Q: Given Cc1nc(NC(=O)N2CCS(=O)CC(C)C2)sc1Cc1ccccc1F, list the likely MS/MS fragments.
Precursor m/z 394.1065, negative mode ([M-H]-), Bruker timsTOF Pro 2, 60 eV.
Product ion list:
112.0095 (100, C4H4N2S-), 73.0110 (76, C3H5S-), 133.0119 (14), 72.9982 (11, C2H3NS-), 146.0411 (9), 174.0378 (4), 201.0492 (4, C11H9N2S-), 69.9869 (3, C3H2S-), 70.9815 (3), 86.0065 (2, C3H4NS-)
Ion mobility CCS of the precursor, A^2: 211.4
